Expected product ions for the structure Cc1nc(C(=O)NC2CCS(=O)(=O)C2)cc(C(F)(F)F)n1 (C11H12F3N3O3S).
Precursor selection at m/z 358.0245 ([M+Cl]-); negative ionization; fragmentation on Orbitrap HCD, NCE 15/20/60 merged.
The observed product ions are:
# m/e	RA	Ion
322.047	100	C11H11F3N3O3S-
161.032	15
41.998	14	CNO-
63.962	13	O2S-
78.985	12	CH3O2S-
96.045	7	C5H6NO-
120.006	6
358.024	5
100.000	4
179.043	2
